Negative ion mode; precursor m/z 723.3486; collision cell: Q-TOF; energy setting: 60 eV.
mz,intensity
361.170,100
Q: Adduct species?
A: [2M-H]-
Q: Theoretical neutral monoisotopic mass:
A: 362.1776
Q: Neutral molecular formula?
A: C18H26N4O2S
Q: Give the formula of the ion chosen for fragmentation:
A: C36H51N8O4S2-
Q: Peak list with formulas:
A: 361.170 C18H25N4O2S-
